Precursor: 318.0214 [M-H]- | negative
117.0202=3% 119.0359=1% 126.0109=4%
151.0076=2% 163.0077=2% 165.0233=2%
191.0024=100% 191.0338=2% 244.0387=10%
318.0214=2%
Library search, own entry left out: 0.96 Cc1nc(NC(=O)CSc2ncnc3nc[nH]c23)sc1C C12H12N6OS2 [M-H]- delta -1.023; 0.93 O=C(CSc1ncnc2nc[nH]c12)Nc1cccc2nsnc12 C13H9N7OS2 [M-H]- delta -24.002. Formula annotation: C13H10ClN5OS. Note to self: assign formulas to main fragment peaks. 126.0109 C6H5ClN-. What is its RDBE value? 11. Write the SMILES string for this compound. O=C(CSc1ncnc2nc[nH]c12)Nc1ccccc1Cl. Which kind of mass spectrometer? Orbitrap ID-X. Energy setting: NCE 30.
